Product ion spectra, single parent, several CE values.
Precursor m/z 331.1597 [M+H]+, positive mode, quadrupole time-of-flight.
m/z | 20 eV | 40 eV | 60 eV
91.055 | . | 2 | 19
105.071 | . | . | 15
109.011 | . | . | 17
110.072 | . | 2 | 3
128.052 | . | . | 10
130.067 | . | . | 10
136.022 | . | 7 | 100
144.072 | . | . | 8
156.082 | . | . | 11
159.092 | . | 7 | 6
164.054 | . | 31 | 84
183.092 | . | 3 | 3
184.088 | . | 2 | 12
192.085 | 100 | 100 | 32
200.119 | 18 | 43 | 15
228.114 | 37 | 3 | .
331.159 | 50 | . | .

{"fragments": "228.114 C13H14N3O+, 200.119 C12H14N3+, 192.085 C11H14NS+, 184.088 C11H10N3+, 164.054 C9H10NS+, 156.082 C11H10N+, 128.052 C6H10NS+, 91.055 C7H7+", "formula": "C17H22N4OS", "smiles": "Cc1cc(NC(=O)C(c2ccccc2)N2CCSCC2)n(C)n1"}
